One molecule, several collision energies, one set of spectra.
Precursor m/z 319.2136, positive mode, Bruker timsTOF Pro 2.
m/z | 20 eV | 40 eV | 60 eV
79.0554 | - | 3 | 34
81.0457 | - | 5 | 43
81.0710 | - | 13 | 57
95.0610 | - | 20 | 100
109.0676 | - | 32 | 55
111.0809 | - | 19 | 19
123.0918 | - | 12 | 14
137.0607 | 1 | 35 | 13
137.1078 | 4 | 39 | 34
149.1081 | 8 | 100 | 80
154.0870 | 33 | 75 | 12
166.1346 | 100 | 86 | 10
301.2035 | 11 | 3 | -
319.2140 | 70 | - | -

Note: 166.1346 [C9H16N3+] is the top peak at low CE, replaced by 95.0610 [C5H7N2+] once the energy is high.
Fragmented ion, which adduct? [M+H]+. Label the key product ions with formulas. 301.2035 C17H25N4O+, 166.1346 C9H16N3+, 154.0870 C8H12NO2+, 149.1081 C9H13N2+, 137.1078 C8H13N2+, 137.0607 C8H9O2+, 123.0918 C7H11N2+, 111.0809 C7H11O+. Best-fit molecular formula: C17H26N4O2. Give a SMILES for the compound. C1c2cn[nH]c2CC(C)(C)CN1C(=O)CCC1(C)CCC(=O)N1. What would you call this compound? 5-(3-{7,7-dimethyl-1H,4H,5H,6H,7H,8H-pyrazolo[4,3-c]azepin-5-yl}-3-oxopropyl)-5-methylpyrrolidin-2-one.
